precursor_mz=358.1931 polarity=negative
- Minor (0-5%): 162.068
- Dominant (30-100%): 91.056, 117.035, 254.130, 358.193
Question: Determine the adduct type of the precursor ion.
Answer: [M-H]-
Question: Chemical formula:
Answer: C23H25N3O
Question: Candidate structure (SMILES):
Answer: O=C(Nc1cnn(CC2CC2)c1)C(CCc1ccccc1)c1ccccc1
Question: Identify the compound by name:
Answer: N-[1-(cyclopropylmethyl)-1H-pyrazol-4-yl]-2,4-diphenylbutanamide
Question: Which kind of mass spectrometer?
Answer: Bruker timsTOF Pro 2
Question: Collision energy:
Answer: stepped 20/40/60 eV
Question: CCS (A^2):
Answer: 202.2
